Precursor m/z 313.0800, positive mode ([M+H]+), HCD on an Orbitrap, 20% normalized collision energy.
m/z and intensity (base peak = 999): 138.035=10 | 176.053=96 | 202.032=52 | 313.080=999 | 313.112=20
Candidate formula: C17H13FN2OS. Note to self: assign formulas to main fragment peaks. 202.032 C11H8NOS+, 176.053 C10H10NS+. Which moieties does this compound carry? amide, benzene ring, thiazole, aryl fluoride. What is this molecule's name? N-(2-fluorophenyl)-4-(2-methyl-1,3-thiazol-4-yl)benzamide. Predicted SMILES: Cc1nc(-c2ccc(C(=O)Nc3ccccc3F)cc2)cs1.
